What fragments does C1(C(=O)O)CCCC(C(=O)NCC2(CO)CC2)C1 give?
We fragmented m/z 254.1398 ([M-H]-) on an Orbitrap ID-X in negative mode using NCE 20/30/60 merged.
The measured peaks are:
(41.998, 131) (58.029, 78) (126.092, 368) (154.087, 81) (208.134, 206) (210.149, 82) (236.129, 999) (254.139, 908)
